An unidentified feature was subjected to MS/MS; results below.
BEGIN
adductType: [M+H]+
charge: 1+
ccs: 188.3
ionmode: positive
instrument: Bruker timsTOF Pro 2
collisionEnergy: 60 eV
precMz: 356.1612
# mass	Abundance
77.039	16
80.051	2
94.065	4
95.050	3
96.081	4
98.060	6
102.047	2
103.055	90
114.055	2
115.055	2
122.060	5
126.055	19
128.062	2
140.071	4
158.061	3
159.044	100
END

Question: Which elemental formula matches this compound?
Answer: C19H21N3O4
Question: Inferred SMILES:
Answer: CNC(=O)C1CC(=O)N(C2CN(C(=O)c3cc4cccc(C)c4o3)C2)C1
Question: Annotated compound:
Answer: N-methyl-1-[1-(7-methyl-1-benzofuran-2-carbonyl)azetidin-3-yl]-5-oxopyrrolidine-3-carboxamide
